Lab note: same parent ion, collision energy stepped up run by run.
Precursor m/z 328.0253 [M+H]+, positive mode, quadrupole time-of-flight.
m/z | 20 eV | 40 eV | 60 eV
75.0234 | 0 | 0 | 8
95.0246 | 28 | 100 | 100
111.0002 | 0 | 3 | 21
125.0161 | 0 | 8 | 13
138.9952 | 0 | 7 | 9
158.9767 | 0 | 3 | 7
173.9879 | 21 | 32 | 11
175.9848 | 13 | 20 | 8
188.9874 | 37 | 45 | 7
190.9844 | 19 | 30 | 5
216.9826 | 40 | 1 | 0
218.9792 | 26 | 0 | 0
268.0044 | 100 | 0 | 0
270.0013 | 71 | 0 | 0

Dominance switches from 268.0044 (C11H8Cl2N3O+) to 95.0246 (C4H3N2O+) across the collision energy range.
Fragment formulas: 268.0044 C11H8Cl2N3O+, 216.9826 C9H7Cl2O2+, 188.9874 C8H7Cl2O+, 173.9879 C7H6Cl2N+, 125.0161 C7H6Cl+, 111.0002 C6H4Cl+, 95.0246 C4H3N2O+. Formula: C13H11Cl2N3O3. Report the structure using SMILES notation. COC(=O)C(NC(=O)c1cc[nH]n1)c1ccc(Cl)cc1Cl. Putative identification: methyl 2-(2,4-dichlorophenyl)-2-[(1H-pyrazol-3-yl)formamido]acetate.
